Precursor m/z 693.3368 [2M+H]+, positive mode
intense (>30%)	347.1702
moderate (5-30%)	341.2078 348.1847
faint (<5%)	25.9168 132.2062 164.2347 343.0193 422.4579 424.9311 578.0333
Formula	C17H22N4O4
Instrument	Bruker timsTOF Pro 2
Collision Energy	20 eV
Ccs	261.7
